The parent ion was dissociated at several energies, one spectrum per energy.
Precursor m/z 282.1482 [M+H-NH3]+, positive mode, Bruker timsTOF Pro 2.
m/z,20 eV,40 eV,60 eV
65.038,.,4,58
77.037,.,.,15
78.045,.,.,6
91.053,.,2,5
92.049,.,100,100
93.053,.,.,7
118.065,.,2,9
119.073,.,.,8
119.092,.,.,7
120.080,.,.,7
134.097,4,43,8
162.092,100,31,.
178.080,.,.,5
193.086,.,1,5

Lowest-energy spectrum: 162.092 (C10H12NO+) on top. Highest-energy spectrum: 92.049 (C6H6N+) on top.
formula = C18H22N2O2
smiles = CC(C)Nc1cccc(C(=O)NC(CO)c2ccccc2)c1
name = N-(2-hydroxy-1-phenylethyl)-3-[(propan-2-yl)amino]benzamide
